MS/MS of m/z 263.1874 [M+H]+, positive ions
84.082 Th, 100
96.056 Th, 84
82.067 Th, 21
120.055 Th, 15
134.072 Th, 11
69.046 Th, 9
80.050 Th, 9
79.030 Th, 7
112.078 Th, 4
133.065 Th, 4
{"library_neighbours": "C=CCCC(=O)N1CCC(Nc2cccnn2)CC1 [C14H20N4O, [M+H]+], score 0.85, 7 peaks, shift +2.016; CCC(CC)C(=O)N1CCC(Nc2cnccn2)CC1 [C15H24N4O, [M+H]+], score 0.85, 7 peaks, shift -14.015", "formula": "C14H22N4O", "smiles": "CC(C)CC(=O)N1CCC(Nc2cnccn2)CC1", "instrument": "Bruker timsTOF Pro 2", "collision_energy": "60 eV", "ccs": "163.5"}
